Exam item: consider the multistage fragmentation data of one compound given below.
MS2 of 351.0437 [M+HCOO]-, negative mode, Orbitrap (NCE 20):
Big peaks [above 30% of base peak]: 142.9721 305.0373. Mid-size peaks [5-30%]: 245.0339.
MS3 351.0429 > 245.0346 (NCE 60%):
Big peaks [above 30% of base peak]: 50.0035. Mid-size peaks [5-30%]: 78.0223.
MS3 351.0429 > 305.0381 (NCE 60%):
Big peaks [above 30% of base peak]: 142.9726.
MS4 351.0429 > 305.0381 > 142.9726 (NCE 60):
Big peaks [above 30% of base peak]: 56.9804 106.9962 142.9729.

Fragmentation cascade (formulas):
C13H12ClN6O2S- -(CH2O2)-> C12H10ClN6S- -(C6H6N6)-> C6H4ClS-
Q: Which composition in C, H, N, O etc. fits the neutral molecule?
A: C12H11ClN6S
Q: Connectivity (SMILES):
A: Clc1ccc(SCCNc2ccc3nnnn3n2)cc1
